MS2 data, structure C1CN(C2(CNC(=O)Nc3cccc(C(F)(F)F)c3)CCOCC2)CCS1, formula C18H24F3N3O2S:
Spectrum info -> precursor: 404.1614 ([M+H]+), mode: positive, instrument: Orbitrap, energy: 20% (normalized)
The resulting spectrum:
97.065 15 C6H9O+
104.053 29 C4H10NS+
114.091 7 C6H12NO+
271.105 12 C13H14F3N2O+
301.116 78 C14H16F3N2O2+
404.161 100 C18H25F3N3O2S+
